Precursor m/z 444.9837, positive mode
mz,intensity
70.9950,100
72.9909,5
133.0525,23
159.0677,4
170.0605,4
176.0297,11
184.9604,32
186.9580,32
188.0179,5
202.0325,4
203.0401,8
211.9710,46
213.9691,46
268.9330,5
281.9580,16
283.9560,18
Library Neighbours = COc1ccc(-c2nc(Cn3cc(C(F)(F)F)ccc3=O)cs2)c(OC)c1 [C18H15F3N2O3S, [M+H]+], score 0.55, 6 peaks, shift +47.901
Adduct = [M+H]+
Neutral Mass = 443.9755
Formula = C17H12BrF3N2O2S
Smiles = COc1ccc(Br)cc1-c1nc(Cn2cc(C(F)(F)F)ccc2=O)cs1
Instrument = Bruker timsTOF Pro 2
Collision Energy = 60 eV
Ccs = 188.4
